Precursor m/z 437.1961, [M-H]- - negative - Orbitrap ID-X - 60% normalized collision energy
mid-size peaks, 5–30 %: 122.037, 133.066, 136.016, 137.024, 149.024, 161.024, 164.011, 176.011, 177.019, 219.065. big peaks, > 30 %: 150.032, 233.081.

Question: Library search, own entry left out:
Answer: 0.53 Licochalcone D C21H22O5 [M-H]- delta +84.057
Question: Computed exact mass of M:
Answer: 438.2042
Question: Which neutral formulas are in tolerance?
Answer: C18H35Cl2F3N2O2 (+1.4 ppm), C26H30O6 (-2.0 ppm), C13H29F3N6O7 (-3.7 ppm), C21H34Cl2F2N2O (+4.0 ppm), C20H34ClF2N2O2P (+4.4 ppm); 75 CHNOPSFCl formulas within 5 ppm
Question: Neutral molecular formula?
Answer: C26H30O6
Question: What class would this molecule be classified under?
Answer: Isoflavonoids / O-methylated isoflavonoids
Question: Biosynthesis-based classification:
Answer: Shikimates and Phenylpropanoids; Isoflavonoids; Isoflavanones
Question: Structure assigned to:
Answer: Tomentosanol A
Question: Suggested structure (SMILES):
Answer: C=CC(C)(C)c1cc(C2COc3cc(O)c(CC=C(C)C)c(O)c3C2=O)c(OC)cc1O
Question: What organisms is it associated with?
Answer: Sophora tonkinensis, Sophora tomentosa
